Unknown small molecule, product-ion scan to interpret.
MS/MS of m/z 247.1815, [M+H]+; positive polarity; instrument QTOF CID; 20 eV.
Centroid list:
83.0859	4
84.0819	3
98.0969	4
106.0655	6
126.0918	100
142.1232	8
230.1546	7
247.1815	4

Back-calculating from [M+H]+, 247.1815 - 1.0073 yields a neutral mass of 246.1742 Da.
How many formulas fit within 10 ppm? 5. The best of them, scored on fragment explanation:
C12H23FN2O2 -0.5 ppm, 88%
C15H22N2O +4.1 ppm, 98%
C12H26N2OS -9.6 ppm, 88%
The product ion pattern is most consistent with C15H22N2O (mass error +4.1 ppm, RDBE 6).
Given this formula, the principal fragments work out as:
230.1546 C15H20NO+, loss of ammonia (H3N)
142.1232 C8H16NO+, loss of C7H7N
126.0918 C7H12NO+, loss of C8H11N
106.0655 C7H8N+, loss of C8H15NO
98.0969 C6H12N+, loss of C9H11NO
83.0859 C6H11+, loss of C9H12N2O
These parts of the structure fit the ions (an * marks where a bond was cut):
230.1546 *C(CC(=O)N1CCCC(C)C1)c1ccccc1
142.1232 *CC(=O)N1CCCC(C)C1
126.0918 *C(=O)N1CCCC(C)C1
106.0655 *C(N)c1ccccc1
Output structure CC1CCCN(C(=O)CC(N)c2ccccc2)C1, formula C15H22N2O.
